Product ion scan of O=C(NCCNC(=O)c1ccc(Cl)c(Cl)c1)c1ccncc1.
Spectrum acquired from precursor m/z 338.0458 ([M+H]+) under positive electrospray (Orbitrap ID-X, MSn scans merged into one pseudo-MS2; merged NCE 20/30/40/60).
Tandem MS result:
STRONG [above 30% of base peak]: 108.9839	172.9555	172.9667	338.0454
MEDIUM [5-30%]: 51.0229	74.0150	78.0337	86.9631	105.0446	106.0285	121.0755	123.0547	144.9606	148.0868	149.0708	162.9710	215.0137	215.9978
WEAK [below 5%]: 128.0022	171.9715
